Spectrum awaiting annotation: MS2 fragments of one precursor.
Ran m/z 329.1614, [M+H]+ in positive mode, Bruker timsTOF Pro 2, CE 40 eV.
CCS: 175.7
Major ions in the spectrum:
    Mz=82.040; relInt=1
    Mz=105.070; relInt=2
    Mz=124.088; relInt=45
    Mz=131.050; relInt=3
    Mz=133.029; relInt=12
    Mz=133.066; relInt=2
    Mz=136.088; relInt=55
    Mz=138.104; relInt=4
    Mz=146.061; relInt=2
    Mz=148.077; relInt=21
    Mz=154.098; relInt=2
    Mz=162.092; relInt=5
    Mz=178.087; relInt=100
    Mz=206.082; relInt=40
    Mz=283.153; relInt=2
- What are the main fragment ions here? 206.082 C11H12NO3+, 178.087 C10H12NO2+, 148.077 C9H10NO+, 136.088 C7H10N3+, 124.088 C6H10N3+
- Loss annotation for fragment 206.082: C6H9N3
- Identify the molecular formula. C17H20N4O3
- Groups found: carboxylic acid; tertiary amine; benzene ring
- Translate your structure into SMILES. O=C(O)C1c2ccccc2OCCN1Cc1nnc2n1CCCC2
